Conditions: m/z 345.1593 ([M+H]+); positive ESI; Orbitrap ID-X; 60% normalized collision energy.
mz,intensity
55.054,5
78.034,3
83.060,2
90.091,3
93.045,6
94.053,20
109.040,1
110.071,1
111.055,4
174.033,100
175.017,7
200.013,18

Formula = C14H24N4O4S
Name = 1-[5-(tert-butylsulfamoyl)pyridin-2-yl]-3-[(2R)-1-hydroxybutan-2-yl]urea
Smiles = CCC(CO)NC(=O)Nc1ccc(S(=O)(=O)NC(C)(C)C)cn1
